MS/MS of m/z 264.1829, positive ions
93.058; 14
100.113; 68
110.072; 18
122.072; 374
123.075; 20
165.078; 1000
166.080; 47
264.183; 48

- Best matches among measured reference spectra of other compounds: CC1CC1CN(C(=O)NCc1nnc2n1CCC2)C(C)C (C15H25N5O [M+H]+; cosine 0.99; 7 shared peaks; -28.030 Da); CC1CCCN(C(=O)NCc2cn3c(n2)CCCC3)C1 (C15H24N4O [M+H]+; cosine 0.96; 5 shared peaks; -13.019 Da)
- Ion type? [M+H]+
- Neutral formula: C13H21N5O
- Write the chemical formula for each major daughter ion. 165.078 C7H9N4O+, 122.072 C6H8N3+, 100.113 C6H14N+
- Which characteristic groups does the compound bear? urea
- Structure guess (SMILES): CCN(CC1CC1)C(=O)NCc1nnc2n1CCC2
- Which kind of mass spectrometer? Bruker timsTOF Pro 2
- Collision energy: 20/40/60 eV combined
